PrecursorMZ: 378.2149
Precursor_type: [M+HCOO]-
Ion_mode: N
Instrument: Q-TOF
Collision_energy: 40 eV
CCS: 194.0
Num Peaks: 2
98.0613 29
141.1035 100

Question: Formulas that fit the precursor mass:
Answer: C17H27N5O2 (+0.7 ppm), C12H27F4N5O (+4.6 ppm), C16H31NO6 (+4.7 ppm), C16H32ClN3O2 (-4.8 ppm), C15H26F3N5 (+8.0 ppm); 11 CHNOPSFCl formulas within 10 ppm
Question: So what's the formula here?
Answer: C17H27N5O2
Question: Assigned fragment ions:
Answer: 141.1035 C7H13N2O-, 98.0613 C5H8NO-
Question: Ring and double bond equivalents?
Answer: 7
Question: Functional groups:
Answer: amide, urea, pyrrolidine, pyrazole
Question: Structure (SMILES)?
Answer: C1CN(C(=O)NCc2c(C3CCC3)cnn2C)CC1(C)C(=O)NC
Question: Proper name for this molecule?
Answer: N1-[(4-cyclobutyl-1-methyl-1H-pyrazol-5-yl)methyl]-N3,3-dimethylpyrrolidine-1,3-dicarboxamide
